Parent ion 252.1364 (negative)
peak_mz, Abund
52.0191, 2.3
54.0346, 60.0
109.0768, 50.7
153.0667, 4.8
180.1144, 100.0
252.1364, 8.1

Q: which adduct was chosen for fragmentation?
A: [M-H]-
Q: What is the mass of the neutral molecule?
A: 253.1426
Q: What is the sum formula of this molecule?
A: C12H19N3O3
Q: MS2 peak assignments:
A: 180.1144 C9H14N3O-, 109.0768 C6H9N2-, 54.0346 C3H4N-
Q: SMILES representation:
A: CCc1cc(C(=O)N(CC)CCC(=O)O)n(C)n1
Q: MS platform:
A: Orbitrap ID-X
Q: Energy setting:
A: merged NCE 20/30/60
